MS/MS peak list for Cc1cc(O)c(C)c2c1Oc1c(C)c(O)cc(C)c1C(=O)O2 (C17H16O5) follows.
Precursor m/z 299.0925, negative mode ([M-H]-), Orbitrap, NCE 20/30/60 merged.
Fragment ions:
s (> 30 %): 299.091 [C17H15O5-]; 255.102 [C16H15O3-]
m (5–30 %): 240.078 [C15H12O3-]; 239.070 [C15H11O3-]; 197.060; 243.065 [C14H11O4-]; 211.112 [C15H15O-]; 211.076 [C14H11O2-]; 237.091 [C16H13O2-]; 215.070; 119.050 [C8H7O-]; 227.107 [C15H15O2-]
w (≤ 5 %): 225.055 [C14H9O3-]; 187.076; 189.055; 173.060; 212.083 [C14H12O2-]; 107.050 [C7H7O-]; 201.055; 91.055 [C7H7-]
